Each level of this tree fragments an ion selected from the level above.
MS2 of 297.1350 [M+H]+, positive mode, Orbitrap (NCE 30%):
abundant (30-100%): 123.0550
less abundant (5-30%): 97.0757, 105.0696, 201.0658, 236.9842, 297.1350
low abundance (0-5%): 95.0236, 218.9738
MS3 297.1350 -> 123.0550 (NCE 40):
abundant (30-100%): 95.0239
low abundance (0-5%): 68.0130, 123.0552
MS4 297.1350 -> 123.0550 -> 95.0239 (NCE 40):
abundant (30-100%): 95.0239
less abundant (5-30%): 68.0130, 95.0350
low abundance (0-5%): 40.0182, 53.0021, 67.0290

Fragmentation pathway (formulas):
C16H17N4O2+ -(C10H10N2O)-> C6H7N2O+ -(C2H4)-> C4H3N2O+
Question: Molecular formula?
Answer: C16H16N4O2
Question: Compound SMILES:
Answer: CCn1cc(C(=O)Nc2cc(-c3ncco3)ccc2C)cn1
